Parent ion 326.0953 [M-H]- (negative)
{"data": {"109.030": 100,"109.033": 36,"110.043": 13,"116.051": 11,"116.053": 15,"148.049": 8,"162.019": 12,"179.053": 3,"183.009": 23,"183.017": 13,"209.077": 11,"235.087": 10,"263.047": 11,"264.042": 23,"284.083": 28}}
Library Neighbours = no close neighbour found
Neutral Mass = 327.1019
Formula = C17H14FN3O3
Fragments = 284.083 C15H11FN3O2-, 109.030 C6H5O2-
Smiles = Cc1c(NC(=O)c2cc(O)cc(O)c2)cnn1-c1ccccc1F
Name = N-[1-(2-fluorophenyl)-5-methyl-1H-pyrazol-4-yl]-3,5-dihydroxybenzamide
Instrument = Bruker timsTOF Pro 2
Collision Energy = 40 eV
Ccs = 189.8
